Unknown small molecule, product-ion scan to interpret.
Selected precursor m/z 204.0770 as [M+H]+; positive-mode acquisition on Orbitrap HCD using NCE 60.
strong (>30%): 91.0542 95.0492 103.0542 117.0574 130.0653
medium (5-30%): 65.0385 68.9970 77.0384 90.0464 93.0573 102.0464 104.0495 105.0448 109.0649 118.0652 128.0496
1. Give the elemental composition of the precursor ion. C10H10N3O2+
2. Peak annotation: 91.0542 C7H7+; 90.0464 C7H6+; 77.0384 C6H5+
3. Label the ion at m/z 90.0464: C7H6+
4. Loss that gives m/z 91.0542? C3H3N3O2
5. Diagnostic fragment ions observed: 77.0384 = phenyl
6. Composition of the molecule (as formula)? C10H9N3O2
7. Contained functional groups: carboxylic acid; benzene ring
8. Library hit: 1-(3-methylphenyl)-1H-1,2,3-triazole-4-carboxylic acid
9. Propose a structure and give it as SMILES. Cc1cccc(-n2cc(C(=O)O)nn2)c1
